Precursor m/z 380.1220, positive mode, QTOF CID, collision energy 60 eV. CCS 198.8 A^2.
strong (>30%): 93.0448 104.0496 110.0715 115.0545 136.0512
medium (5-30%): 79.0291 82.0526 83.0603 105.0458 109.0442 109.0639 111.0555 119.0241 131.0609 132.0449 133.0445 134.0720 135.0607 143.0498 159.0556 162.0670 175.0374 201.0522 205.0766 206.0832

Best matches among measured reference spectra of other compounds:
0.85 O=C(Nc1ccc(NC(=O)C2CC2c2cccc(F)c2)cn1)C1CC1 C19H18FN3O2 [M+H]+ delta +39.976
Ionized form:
[M+H]+
Possible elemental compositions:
C18H16F3N3O3 (+0.9 ppm), C12H25Cl2F2N5S (-7.5 ppm), C17H24Cl2FNO3 (+7.9 ppm), C23H16F3NO (-9.7 ppm); 126 CHNOPSFCl formulas within 10 ppm
Determine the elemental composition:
C18H16F3N3O3
Deduced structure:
c1(NC(C)=O)ccc(NC(=O)C2CC2c2ccc(OC(F)(F)F)cc2)nc1
